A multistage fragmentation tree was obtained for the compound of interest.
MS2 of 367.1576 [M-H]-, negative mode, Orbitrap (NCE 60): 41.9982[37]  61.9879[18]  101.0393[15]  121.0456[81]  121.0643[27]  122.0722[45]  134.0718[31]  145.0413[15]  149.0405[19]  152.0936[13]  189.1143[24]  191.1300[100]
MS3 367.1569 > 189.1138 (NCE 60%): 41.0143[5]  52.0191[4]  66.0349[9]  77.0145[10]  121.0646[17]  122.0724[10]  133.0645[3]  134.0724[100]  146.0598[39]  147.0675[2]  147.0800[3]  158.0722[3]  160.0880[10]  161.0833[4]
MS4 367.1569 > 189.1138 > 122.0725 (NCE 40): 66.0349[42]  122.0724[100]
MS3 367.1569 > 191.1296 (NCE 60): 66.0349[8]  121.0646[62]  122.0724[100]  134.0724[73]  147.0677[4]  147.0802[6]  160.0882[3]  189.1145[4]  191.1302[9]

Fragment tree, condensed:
C20H20FN4O2- -(C10H7FO2)-> C10H13N4- -(C4H5N)-> C6H8N3-
C20H20FN4O2- -(C10H5FO2)-> C10H15N4-
Which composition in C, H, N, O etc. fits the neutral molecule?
C20H21FN4O2
Deduced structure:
Cc1c(C(=O)N2CCCC(c3n[nH]c(C4CC4)n3)C2)oc2ccc(F)cc12
